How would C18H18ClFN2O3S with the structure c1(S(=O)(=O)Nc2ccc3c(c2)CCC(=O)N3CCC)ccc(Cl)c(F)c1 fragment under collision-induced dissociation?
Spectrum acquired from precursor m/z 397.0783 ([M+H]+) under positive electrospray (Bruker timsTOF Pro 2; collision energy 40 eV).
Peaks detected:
strong (>30%): 204.126 162.079 [C9H10N2O+] 161.072
medium (5-30%): 355.032 [C15H13ClFN2O3S+] 133.077 397.077 [C18H19ClFN2O3S+]
weak (<5%): 203.118 [C12H15N2O+]
CCS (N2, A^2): 195.0
